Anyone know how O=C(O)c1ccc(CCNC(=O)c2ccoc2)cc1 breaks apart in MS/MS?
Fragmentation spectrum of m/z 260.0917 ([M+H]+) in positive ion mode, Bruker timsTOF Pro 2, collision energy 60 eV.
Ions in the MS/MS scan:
77.0393 <100> 79.0551 <22> 91.0540 <3> 95.0131 <22> 102.0475 <6> 103.0545 <55> 105.0697 <5> 131.0493 <4>
CCS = 159.7
